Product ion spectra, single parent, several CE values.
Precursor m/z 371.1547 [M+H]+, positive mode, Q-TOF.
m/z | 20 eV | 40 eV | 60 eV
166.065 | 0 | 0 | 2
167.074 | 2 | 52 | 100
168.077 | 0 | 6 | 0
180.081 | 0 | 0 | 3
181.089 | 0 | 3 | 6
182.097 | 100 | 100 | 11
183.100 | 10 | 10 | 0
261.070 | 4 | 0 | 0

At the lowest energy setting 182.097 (C13H12N+) is the base peak; at the highest, 167.074 (C12H9N+) is.
Fragments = 182.097 C13H12N+, 167.074 C12H9N+
Formula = C19H22N4O2S
Smiles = Cc1ccc(C(NS(=O)(=O)c2c(C)nn(C)c2C)c2ccccn2)cc1
